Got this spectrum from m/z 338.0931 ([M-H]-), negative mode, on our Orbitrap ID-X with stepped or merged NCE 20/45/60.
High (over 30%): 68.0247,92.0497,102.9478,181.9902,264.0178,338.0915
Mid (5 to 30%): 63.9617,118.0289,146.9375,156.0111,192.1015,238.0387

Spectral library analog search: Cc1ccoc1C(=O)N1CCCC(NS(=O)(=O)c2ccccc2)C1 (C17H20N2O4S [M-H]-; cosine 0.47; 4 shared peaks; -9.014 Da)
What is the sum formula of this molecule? C13H17N5O4S
Translate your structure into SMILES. CCCCOC(=O)Nc1ccc(S(=O)(=O)Nn2cnnc2)cc1
